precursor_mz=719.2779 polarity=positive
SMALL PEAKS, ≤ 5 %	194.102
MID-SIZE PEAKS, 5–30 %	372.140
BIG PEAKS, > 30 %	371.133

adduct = [2M+Na]+
neutral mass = 348.1447
formula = C17H16N8O
precursor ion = C34H32N16NaO2+
smiles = c1ccc(-c2noc(C3CCN(c4ccc5nncn5n4)CC3)n2)nc1
instrument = Bruker timsTOF Pro 2
collision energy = 40 eV
ccs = 247.1
